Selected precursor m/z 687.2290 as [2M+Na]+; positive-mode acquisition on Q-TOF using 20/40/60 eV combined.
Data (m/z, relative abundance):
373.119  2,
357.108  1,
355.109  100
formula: C17H20N2O3S
rdbe: 9
